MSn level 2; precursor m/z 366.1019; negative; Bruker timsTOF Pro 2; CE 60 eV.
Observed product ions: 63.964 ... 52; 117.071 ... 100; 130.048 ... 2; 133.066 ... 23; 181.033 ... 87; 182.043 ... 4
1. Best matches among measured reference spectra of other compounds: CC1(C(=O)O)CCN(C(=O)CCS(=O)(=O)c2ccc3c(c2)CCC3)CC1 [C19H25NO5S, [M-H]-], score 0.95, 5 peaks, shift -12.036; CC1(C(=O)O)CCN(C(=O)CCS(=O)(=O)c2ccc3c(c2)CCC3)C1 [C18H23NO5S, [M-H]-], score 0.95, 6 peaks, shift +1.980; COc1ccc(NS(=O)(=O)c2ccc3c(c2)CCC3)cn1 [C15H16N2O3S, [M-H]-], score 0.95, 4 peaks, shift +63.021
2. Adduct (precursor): [M-H]-
3. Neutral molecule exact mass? 367.1090
4. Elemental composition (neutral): C17H21NO6S
5. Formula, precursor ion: C17H20NO6S-
6. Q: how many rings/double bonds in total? 8
7. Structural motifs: carboxylic acid; amide; sulfone; benzene ring; morpholine
8. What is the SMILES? O=C(O)C1CN(C(=O)CCS(=O)(=O)c2ccc3c(c2)CCC3)CCO1
9. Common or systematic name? 4-[3-(2,3-dihydro-1H-indene-5-sulfonyl)propanoyl]morpholine-2-carboxylic acid
